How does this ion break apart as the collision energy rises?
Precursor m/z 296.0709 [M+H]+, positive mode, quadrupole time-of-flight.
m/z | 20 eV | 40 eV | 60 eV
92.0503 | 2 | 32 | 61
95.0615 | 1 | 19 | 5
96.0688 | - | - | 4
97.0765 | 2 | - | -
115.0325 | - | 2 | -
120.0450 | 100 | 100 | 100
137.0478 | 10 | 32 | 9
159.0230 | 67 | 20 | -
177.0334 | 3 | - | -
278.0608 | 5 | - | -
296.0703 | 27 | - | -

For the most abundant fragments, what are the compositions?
159.0230 C5H7N2O2S+, 137.0478 C7H7NO2+, 120.0450 C7H6NO+, 95.0615 C5H7N2+, 92.0503 C6H6N+
Neutral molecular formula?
C12H13N3O4S
Enter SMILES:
Cc1nc(S(=O)(=O)Nc2ccc(C(=O)O)cc2)cn1C
